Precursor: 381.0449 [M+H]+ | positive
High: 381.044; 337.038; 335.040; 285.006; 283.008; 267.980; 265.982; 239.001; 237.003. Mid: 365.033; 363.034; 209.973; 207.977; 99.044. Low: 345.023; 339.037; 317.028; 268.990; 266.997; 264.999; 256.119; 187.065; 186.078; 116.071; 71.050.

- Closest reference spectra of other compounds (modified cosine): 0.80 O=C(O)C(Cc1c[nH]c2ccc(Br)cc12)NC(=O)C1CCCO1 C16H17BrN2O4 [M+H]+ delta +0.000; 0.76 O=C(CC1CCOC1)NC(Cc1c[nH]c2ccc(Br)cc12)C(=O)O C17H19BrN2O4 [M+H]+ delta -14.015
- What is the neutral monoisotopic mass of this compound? 380.0372
- Empirical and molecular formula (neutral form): C16H17BrN2O4
- Note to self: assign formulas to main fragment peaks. 335.040 C15H16BrN2O2+; 283.008 C11H12BrN2O2+; 237.003 C10H10BrN2+
- Give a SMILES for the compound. O=C(NC(Cc1c[nH]c2ccc(Br)cc12)C(=O)O)C1CCOC1
- Instrument: Bruker timsTOF Pro 2
- CE: 20 eV
- CCS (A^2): 174.2
